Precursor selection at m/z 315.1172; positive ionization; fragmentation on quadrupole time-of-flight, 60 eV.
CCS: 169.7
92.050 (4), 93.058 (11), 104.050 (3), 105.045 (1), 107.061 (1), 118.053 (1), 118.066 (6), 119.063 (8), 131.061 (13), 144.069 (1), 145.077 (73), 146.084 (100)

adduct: [M+H]+
formula: C17H18N2O2S
smiles: COCc1ccc(S(=O)Cc2cn3cccc(C)c3n2)cc1
